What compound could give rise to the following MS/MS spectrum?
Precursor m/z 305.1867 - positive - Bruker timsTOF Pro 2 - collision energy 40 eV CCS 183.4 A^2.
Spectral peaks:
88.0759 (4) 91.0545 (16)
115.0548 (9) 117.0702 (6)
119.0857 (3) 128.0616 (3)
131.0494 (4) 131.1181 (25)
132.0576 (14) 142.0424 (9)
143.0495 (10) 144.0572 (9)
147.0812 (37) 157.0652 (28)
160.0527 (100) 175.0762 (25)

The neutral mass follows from [M+H]+ as 305.1867 - 1.0073 = 304.1794 Da.
Exam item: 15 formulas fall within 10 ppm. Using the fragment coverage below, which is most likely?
C17H24N2O3 +2.4 ppm, 100%
C12H25ClN6O +5.2 ppm, 61%
C10H21FN8O2 +7.5 ppm, 78%
Most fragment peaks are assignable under C17H24N2O3, so it is kept (+2.4 ppm, RDBE 7).
How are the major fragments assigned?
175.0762 C11H11O2+, loss of C6H14N2O
160.0527 C10H8O2+, loss of C7H17N2O
157.0652 C11H9O+, loss of C6H16N2O2
147.0812 C10H11O+, loss of C7H14N2O2
132.0576 C9H8O+, loss of C8H17N2O2
131.1181 C6H15N2O+, loss of C11H10O2
91.0545 C7H7+, loss of C10H18N2O3; benzyl/tropylium
Observed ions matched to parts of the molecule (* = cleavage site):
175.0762 *C(=O)C1CC1c1ccc(OC)cc1
160.0527 *Oc1ccc(C2CC2C(*)=O)cc1
147.0812 *C1CC1c1ccc(OC)cc1
132.0576 *Oc1ccc(C2CC2*)cc1
Formula C17H24N2O3 - structure COc1ccc(C2CC2C(=O)N2CCN(CCO)CC2)cc1.
